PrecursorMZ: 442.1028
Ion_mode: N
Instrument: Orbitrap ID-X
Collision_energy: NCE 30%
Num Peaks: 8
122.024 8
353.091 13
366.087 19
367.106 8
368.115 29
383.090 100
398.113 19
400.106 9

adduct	[M-H]-
formula	C24H17N3O6
precursor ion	C24H16N3O6-
name	QNZ46
smiles	COc1ccc2nc(C=Cc3cccc([N+](=O)[O-])c3)n(-c3ccc(C(=O)O)cc3)c(=O)c2c1
